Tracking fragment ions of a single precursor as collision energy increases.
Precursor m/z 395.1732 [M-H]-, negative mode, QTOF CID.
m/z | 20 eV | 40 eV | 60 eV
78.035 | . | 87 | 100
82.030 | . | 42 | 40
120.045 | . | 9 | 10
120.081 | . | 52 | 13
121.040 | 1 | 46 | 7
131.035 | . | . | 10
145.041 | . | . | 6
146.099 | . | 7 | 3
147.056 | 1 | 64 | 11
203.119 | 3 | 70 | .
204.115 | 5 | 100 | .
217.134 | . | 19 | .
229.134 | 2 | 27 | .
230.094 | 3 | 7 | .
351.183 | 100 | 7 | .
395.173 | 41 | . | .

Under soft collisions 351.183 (C20H23N4O2-) leads; under hard collisions 78.035 (C5H4N-) leads.
fragments	351.183 C20H23N4O2-, 229.134 C14H17N2O-, 217.134 C13H17N2O-, 204.115 C11H14N3O-, 203.119 C12H15N2O-, 147.056 C8H7N2O-, 121.040 C6H5N2O-, 120.081 C8H10N-
formula	C21H24N4O4
smiles	CCc1ccccc1NC(=O)CN1CCN(C(=O)c2ccc(C(=O)O)nc2)CC1
name	5-(4-{[(2-ethylphenyl)carbamoyl]methyl}piperazine-1-carbonyl)pyridine-2-carboxylic acid
